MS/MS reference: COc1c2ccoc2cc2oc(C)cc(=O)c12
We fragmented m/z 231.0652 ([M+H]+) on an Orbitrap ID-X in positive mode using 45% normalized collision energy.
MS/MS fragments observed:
intense (>30%): 216.042 [C12H8O4+] | moderate (5-30%): 160.052 | faint (<5%): 132.057; 176.011; 187.039 [C11H7O3+]
